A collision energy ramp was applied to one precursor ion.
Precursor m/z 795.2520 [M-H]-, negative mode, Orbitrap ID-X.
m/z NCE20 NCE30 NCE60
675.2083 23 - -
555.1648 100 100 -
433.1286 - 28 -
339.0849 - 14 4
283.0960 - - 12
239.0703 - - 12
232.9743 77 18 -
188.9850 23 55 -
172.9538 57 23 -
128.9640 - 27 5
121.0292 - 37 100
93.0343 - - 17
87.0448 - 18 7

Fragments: 433.1286 C25H21O7-, 283.0960 C17H15O4-, 239.0703 C15H11O3-, 121.0292 C7H5O2-, 93.0343 C6H5O-, 87.0448 C4H7O2-
Formula: C40H44O17
Smiles: OCC1OC(c2c(O)cc(C3C(c4ccc(O)cc4)OC(c4ccc(O)cc4)C3c3cc(O)c(C4OC(CO)C(O)C(O)C4O)c(O)c3)cc2O)C(O)C(O)C1O
